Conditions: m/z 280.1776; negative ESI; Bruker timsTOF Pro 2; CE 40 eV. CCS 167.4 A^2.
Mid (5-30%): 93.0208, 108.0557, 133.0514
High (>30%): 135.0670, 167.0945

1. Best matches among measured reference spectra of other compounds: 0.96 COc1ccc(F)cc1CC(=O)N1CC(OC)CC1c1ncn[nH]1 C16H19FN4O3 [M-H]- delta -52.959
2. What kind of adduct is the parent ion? [M-H]-
3. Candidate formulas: C13H23N5O2 (-1.1 ppm), C8H24ClN9 (+2.0 ppm), C12H28ClN3O2 (-7.6 ppm), C13H28FNO2S (+8.5 ppm); 8 CHNOPSFCl formulas within 10 ppm
4. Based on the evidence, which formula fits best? C13H23N5O2
5. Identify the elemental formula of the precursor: C13H22N5O2-
6. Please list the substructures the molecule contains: amide, methoxy, tertiary amine, pyrrolidine
7. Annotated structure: C(=O)(CCN1CC(OC)CC1c1ncn[nH]1)N(C)CC
8. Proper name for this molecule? N-ethyl-3-[(2S,4R)-4-methoxy-2-(1H-1,2,4-triazol-5-yl)pyrrolidin-1-yl]-N-methylpropanamide
